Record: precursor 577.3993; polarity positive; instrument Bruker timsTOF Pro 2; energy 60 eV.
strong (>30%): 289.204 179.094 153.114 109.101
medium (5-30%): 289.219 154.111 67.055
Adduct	[2M+H]+
Formula	C16H24N4O
Groups	amide; piperidine
Smiles	O=C(C1CCC2CC2CC1)N1CCC(c2nnc[nH]2)CC1
